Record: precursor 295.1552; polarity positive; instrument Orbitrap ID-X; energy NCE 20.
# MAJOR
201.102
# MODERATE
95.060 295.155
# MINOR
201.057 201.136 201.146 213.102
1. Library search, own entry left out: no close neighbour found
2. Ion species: [M+H]+
3. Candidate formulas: C17H18N4O (-0.5 ppm), C9H20ClFN8 (-1.4 ppm), C9H22N6O3S (+1.7 ppm), C12H18F4N4 (+4.0 ppm); 12 CHNOPSFCl formulas within 5 ppm
4. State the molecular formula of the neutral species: C17H18N4O
5. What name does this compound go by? alosetron
6. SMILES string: Cc1[nH]cnc1CN1CCc2c(c3ccccc3n2C)C1=O
